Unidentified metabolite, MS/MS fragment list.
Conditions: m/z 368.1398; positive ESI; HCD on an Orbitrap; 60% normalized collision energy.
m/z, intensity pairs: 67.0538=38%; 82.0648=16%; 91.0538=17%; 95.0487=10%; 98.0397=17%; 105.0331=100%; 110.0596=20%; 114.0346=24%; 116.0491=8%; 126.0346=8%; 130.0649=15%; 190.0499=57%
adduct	[M+H]+
fragments	114.0346 C5H5FNO+, 110.0596 C6H8NO+, 105.0331 C7H5O+, 98.0397 C5H5FN+, 67.0538 C5H7+
formula	C20H18FN3O3
rdbe	13
name	5-fluoro-2-{[1-(5-phenyl-1,2-oxazole-3-carbonyl)pyrrolidin-3-yl]methoxy}pyridine
smiles	O=C(c1cc(-c2ccccc2)on1)N1CCC(COc2ccc(F)cn2)C1
